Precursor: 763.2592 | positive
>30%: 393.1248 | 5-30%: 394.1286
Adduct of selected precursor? [2M+Na]+
What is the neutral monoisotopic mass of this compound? 370.1351
Best-fit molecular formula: C20H22N2O3S
Degree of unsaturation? 11
Instrument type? Bruker timsTOF Pro 2
Collision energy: 60 eV
CCS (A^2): 262.7
